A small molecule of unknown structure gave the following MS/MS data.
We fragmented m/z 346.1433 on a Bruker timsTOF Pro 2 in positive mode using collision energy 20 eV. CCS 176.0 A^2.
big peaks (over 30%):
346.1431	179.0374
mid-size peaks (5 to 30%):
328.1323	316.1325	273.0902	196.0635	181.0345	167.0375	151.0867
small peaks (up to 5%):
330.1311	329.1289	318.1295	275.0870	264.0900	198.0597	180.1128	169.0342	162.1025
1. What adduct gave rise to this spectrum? [M+H]+
2. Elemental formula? C17H20ClN5O
3. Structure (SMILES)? N(Cc1nc2ccc(Cl)cc2n1C)C1CCOC1c1ccnn1C
